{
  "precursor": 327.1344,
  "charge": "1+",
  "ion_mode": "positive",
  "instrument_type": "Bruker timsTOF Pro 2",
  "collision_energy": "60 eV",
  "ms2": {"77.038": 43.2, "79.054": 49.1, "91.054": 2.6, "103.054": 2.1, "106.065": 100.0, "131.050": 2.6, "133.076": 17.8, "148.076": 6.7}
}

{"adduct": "[M+H]+", "candidate_formulas": "C18H18N2O4 (+1.4 ppm), C13H27ClN2OS2 (+5.5 ppm), C12H20F2N2O6 (-5.6 ppm), C14H24ClFO5 (-7.7 ppm), C18H19ClN4 (-8.3 ppm); 54 CHNOPSFCl formulas within 10 ppm", "formula": "C18H18N2O4", "fragments": "148.076 C9H10NO+, 133.076 C8H9N2+, 106.065 C7H8N+, 79.054 C6H7+, 77.038 C6H5+", "smiles": "Cc1cc(C)nc(C(=O)N2CCOc3ccccc3C2C(=O)O)c1"}
